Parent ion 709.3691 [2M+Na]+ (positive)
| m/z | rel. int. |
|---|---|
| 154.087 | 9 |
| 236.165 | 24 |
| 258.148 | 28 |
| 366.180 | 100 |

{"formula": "C19H25N3O3", "groups": "amide, furan", "smiles": "O=C(CCc1nc(-c2ccoc2)no1)N(CC1CC1)C1CCCCC1", "instrument": "Bruker timsTOF Pro 2", "collision_energy": "60 eV", "ccs": "260.9"}
